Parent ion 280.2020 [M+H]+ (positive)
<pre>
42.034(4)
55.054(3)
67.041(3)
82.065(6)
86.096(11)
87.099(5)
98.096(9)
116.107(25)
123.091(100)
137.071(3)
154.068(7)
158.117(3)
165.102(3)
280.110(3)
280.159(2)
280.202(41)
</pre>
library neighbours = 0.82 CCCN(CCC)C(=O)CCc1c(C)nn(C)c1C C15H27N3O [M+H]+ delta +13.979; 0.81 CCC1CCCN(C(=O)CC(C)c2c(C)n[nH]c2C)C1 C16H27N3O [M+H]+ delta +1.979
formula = C15H25N3O2
fragments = 123.091 C7H11N2+, 116.107 C6H14NO+, 86.096 C5H12N+
rdbe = 5
smiles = n1[nH]c(C)c(C(C)CC(=O)N2CC(O)C(CC)C2)c1C
instrument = Orbitrap ID-X
collision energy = merged NCE 20/30/60
